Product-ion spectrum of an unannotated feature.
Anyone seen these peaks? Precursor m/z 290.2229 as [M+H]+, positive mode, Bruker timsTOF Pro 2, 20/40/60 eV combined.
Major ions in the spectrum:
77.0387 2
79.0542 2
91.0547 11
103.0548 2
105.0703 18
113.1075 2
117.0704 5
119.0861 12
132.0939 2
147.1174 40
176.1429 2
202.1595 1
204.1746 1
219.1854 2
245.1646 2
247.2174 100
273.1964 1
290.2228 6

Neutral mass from [M+H]+: 290.2229 - 1.0073 = 289.2156 Da.
The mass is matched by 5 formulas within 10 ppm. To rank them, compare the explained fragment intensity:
C17H27N3O +0.7 ppm, 96%
C10H24FN9 +6.1 ppm, 25%
C14H28FN3O2 -3.2 ppm, 2%
Note: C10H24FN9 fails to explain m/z 247.2174, but C17H27N3O accounts for it as C16H27N2+.
C17H27N3O accounts for the largest share of fragment intensity and is selected (+0.7 ppm, RDBE 6).
Here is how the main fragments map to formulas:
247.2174 C16H27N2+, loss of isocyanic acid (CHNO)
147.1174 C11H15+, loss of C6H13N3O
119.0861 C9H11+, loss of C8H17N3O
105.0703 C8H9+, loss of C9H19N3O
91.0547 C7H7+, loss of C10H21N3O; benzyl/tropylium
Bond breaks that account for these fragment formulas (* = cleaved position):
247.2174 *N1CCCN(CCc2ccc(C(C)C)cc2)CC1
147.1174 *CCc1ccc(C(C)C)cc1
119.0861 *c1ccc(C(C)C)cc1
91.0547 *Cc1ccc(*)cc1
This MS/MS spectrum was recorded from CC(C)c1ccc(CCN2CCCN(C(N)=O)CC2)cc1, which has the formula C17H27N3O.
